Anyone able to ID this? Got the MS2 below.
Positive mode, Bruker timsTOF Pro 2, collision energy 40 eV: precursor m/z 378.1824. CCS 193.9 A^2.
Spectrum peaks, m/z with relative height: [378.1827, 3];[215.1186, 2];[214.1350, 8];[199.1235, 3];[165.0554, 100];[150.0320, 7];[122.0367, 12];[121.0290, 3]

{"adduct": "[M+H]+", "neutral_mass": "377.1739", "precursor_ion": "C22H24N3O3+", "fragments": "214.1350 C13H16N3+, 165.0554 C9H9O3+, 150.0320 C11H4N+", "formula": "C22H23N3O3", "rdbe": "13", "groups": "amide; methoxy; benzene ring; pyrazole", "smiles": "COc1cccc(C(=O)Nc2c(C)c(C3CC3)nn2-c2ccccc2)c1OC"}
